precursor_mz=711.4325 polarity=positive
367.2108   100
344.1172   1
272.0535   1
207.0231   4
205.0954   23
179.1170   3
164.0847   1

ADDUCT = [2M+Na]+
FORMULA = C19H28N4O2
SMILES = O=C(NCCNC(=O)C1CCCC1)NC1CCN(c2ccccc2)C1
INSTRUMENT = Bruker timsTOF Pro 2
COLLISION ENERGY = 60 eV
CCS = 265.9
